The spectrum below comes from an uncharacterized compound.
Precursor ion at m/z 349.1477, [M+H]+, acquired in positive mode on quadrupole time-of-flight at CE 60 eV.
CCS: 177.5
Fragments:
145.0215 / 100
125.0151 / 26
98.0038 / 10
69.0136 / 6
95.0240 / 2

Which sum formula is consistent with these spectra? C17H18F2N4O2
Which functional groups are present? amide, lactam, benzene ring, pyrazole
Translate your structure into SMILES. CC(C)Cn1ncc(C(=O)Nc2cccc3c2C(=O)NC3)c1C(F)F
